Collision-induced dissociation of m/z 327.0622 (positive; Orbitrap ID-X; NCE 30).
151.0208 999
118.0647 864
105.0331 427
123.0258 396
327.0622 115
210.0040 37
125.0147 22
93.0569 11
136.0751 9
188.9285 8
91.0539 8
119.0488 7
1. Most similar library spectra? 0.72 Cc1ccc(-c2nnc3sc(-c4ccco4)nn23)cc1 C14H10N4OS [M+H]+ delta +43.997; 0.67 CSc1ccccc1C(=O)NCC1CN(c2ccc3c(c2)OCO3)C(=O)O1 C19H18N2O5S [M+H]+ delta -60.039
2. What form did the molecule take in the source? [M+H]+
3. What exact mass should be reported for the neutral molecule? 326.0548
4. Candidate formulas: C17H14N2OS2 (+0.5 ppm), C10H11F4N4O2P (-2.0 ppm), C8H11F5N2O6 (+3.7 ppm), C11H17Cl2FN4S (+4.4 ppm), C12H14F4N2S2 (+4.5 ppm); 49 CHNOPSFCl formulas within 5 ppm
5. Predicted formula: C17H14N2OS2
6. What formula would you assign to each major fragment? 151.0208 C8H7OS+, 123.0258 C7H7S+, 105.0331 C7H5O+
7. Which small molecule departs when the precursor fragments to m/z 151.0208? C9H8N2S
8. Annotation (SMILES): Cc1ccccc1-c1nsc(SCC(=O)c2ccccc2)n1
